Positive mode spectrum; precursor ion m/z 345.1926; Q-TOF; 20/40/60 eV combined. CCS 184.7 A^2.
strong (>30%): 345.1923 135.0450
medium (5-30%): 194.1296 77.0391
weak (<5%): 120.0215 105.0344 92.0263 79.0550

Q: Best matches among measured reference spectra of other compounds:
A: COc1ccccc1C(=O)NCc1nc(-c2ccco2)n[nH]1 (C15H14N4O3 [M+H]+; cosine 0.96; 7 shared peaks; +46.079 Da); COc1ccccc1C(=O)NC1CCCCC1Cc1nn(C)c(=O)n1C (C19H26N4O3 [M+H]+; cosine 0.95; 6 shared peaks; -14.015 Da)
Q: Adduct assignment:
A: [M+H]+
Q: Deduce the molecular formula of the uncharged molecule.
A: C18H24N4O3
Q: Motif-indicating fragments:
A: 135.0450 = methylenedioxybenzyl or methoxybenzoyl, 77.0391 = phenyl
Q: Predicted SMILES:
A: COc1ccccc1C(=O)NC1CCCCC1Cc1n[nH]c(=O)n1C
